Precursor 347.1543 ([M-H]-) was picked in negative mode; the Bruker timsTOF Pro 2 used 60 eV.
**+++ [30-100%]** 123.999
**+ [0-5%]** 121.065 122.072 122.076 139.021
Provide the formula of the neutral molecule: C17H24N4O2S. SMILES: CCc1nc(C2CC(O)CN2CCOc2ccc(SC)cc2)n[nH]1.
